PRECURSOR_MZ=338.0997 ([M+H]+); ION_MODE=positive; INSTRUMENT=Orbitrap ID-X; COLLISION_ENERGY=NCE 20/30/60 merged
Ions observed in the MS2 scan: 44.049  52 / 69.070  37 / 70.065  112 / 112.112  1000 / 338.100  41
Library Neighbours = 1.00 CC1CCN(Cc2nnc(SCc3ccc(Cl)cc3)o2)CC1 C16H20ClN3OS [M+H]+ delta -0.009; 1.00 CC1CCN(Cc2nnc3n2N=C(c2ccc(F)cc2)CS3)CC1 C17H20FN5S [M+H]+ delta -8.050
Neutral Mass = 337.0919
Formula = C15H19N3O2S2
Precursor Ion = C15H20N3O2S2+
Fragments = 112.112 C7H14N+, 70.065 C4H8N+, 44.049 C2H6N+
Groups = ketone; tertiary amine; thioether; piperidine; thiophene
Smiles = CC1CCN(Cc2nnc(SCC(=O)c3cccs3)o2)CC1
